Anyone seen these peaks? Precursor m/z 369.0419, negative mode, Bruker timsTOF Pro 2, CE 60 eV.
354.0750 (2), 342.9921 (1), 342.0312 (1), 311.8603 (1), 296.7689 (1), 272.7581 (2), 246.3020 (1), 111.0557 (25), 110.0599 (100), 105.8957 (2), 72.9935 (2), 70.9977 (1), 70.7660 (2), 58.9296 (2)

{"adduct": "[M-H]-", "formula": "C16H16Cl2N2O4", "precursor_ion": "C16H15Cl2N2O4-", "groups": "carboxylic acid, amide, benzene ring, piperazine, aryl chloride", "smiles": "O=C(c1cccc(Cl)c1Cl)N1CCN(C(=O)C2(C(=O)O)CC2)CC1"}
